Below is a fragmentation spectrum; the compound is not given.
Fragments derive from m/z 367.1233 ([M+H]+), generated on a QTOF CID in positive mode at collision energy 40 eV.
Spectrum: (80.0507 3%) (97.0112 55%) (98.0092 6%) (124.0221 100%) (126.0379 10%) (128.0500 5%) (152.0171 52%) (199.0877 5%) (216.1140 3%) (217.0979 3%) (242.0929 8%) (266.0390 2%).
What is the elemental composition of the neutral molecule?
C19H18N4O2S
Structural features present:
amide, benzene ring, pyridine, thiazole
Annotated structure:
CCNC(=O)c1cc(NC(=O)c2scnc2C2CC2)nc2ccccc12
